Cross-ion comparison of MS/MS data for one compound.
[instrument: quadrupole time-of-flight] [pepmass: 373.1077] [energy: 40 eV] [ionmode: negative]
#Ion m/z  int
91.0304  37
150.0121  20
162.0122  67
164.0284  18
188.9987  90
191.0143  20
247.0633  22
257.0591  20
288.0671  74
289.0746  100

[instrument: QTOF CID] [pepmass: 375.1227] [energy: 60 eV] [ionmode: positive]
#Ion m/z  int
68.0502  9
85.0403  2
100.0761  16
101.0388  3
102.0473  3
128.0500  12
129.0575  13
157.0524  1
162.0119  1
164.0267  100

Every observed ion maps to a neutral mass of 374.1150 from 373.1077 as [M-H]-; 374.1154 from 375.1227 as [M+H]+.
Q: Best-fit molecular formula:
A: C18H19ClN4O3
Q: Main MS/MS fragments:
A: from the [M+H]+ precursor, 164.0267 C9H7ClN+, 129.0575 C9H7N+, 128.0500 C9H6N+, 100.0761 C5H10NO+, 68.0502 C4H6N+
Q: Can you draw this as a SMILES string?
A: COC1CC(c2nnc(C)o2)N(C(=O)Cc2c[nH]c3ccc(Cl)cc23)C1
